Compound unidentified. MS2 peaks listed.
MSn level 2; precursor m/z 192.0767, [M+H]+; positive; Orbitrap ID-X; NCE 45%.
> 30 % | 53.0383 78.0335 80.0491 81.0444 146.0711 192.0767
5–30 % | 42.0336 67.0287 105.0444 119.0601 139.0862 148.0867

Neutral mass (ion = [M+H]+): 192.0767 - 1.0073 = 191.0694 Da.
Searching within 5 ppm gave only C9H9N3O2 (-0.3 ppm, RDBE 7), so the assignment is unambiguous.
Annotated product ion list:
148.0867 C8H10N3+, loss of carbon dioxide (CO2)
146.0711 C8H8N3+, loss of formic acid (or H2O + CO) (CH2O2)
Suggested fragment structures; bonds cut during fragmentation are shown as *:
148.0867 *c1cc2nc(C)cc(C)n2n1
146.0711 *c1cc2nc(C)cc(C)n2n1
Taken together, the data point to Cc1cc(C)n2nc(C(=O)O)cc2n1 (C9H9N3O2).
